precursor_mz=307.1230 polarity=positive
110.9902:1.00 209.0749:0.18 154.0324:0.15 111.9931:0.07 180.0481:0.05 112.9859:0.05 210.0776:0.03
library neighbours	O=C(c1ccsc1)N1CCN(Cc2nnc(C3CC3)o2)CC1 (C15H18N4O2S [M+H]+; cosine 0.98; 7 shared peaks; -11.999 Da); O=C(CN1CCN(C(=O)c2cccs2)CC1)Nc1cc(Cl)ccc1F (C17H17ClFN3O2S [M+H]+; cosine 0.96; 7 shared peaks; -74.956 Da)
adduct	[M+H]+
candidate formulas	C9H21F3N4S2 (-0.8 ppm), C14H18N4O2S (+2.2 ppm), C11H17ClF2N6 (-4.6 ppm), C8H21Cl2FN6O (+6.3 ppm), C17H20FO2P (-9.1 ppm); 41 CHNOPSFCl formulas within 10 ppm
formula	C14H18N4O2S
smiles	CCc1nnc(CN2CCN(C(=O)c3ccsc3)CC2)o1
name	1-[(5-ethyl-1,3,4-oxadiazol-2-yl)methyl]-4-(thiophene-3-carbonyl)piperazine
instrument	Bruker timsTOF Pro 2
collision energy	40 eV
ccs	173.5
